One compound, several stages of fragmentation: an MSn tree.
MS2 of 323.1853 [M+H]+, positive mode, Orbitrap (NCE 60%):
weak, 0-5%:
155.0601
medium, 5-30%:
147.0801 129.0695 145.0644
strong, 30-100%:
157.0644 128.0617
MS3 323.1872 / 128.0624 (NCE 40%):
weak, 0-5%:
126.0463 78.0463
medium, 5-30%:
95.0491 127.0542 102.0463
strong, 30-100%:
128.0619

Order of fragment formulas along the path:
C19H23N4O+, minus C9H15N4O gives C10H8+
FORMULA: C19H22N4O
SMILES: C1=CCCc2cc(C(=O)N3CCC(c4nncn4C)CC3)ccc21
